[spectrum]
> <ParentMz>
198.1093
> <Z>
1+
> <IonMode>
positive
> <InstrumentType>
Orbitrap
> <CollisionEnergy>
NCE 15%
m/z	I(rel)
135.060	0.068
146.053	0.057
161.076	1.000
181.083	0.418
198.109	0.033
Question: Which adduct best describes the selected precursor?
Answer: [M+H]+
Question: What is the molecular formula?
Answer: C11H13F2N
Question: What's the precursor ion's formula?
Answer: C11H14F2N+
Question: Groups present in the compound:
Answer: primary amine, benzene ring, aryl fluoride
Question: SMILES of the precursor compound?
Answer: NCC(=CF)CCc1ccc(F)cc1
Question: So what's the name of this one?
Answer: Mofegiline
